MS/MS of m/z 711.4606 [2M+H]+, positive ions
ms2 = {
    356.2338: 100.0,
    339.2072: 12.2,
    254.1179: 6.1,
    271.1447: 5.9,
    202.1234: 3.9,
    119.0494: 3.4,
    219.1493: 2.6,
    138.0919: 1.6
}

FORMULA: C21H29N3O2
PRECURSOR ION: C42H59N6O4+
GROUPS: amide; lactam; secondary amine; benzene ring; piperidine
SMILES: c1ccc(C(=O)N2CCCCC2)cc1CNC1CCC(=O)NC12CCC2
NAME: 9-({[3-(piperidine-1-carbonyl)phenyl]methyl}amino)-5-azaspiro[3.5]nonan-6-one
INSTRUMENT: Bruker timsTOF Pro 2
COLLISION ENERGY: 20/40/60 eV combined
CCS: 263.2
